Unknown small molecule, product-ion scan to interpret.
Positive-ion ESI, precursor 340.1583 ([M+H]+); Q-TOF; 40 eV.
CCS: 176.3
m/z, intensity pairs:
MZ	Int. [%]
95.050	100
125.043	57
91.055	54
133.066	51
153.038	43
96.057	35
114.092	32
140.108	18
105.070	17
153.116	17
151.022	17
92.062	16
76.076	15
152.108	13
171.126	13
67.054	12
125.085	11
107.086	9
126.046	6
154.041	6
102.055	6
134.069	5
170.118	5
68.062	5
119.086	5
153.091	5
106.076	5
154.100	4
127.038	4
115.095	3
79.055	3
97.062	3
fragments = 125.043 C7H9S+; 95.050 C6H7O+; 91.055 C7H7+
formula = C17H25NO4S
name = 1-(2,5-dimethylbenzenesulfonyl)-N-(1-hydroxypropan-2-yl)cyclopentane-1-carboxamide
smiles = Cc1ccc(C)c(S(=O)(=O)C2(C(=O)NC(C)CO)CCCC2)c1
